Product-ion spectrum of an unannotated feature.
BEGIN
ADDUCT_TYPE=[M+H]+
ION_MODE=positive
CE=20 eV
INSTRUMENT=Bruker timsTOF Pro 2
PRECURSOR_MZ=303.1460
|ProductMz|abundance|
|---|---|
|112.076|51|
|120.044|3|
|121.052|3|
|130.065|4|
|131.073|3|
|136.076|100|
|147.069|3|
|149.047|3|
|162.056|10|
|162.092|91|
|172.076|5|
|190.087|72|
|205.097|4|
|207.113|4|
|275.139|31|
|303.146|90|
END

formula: C15H18N4O3
smiles: c1ccc(N2CCC(n3cc(CCO)nn3)C2=O)c(OC)c1
name: 3-[4-(2-hydroxyethyl)-1H-1,2,3-triazol-1-yl]-1-(2-methoxyphenyl)pyrrolidin-2-one
